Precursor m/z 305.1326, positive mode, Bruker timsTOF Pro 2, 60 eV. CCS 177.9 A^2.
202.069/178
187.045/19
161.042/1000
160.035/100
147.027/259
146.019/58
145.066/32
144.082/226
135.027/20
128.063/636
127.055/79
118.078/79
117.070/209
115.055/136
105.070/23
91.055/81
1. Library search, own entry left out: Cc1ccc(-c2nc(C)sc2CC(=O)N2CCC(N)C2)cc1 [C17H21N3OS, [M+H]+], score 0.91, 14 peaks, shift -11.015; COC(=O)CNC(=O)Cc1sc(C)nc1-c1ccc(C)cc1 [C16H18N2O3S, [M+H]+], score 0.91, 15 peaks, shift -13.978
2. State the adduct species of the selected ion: [M+H]+
3. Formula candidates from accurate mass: C16H20N2O2S (+2.5 ppm), C15H25ClO2S (-3.5 ppm), C9H23ClFN4O2P (+7.3 ppm), C9H20F3N4O2P (-7.5 ppm); 42 CHNOPSFCl formulas within 10 ppm
4. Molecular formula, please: C16H20N2O2S
5. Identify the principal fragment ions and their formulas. 202.069 C12H12NS+, 91.055 C7H7+
6. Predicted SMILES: Cc1ccc(-c2nc(C)sc2CC(=O)NC(C)CO)cc1
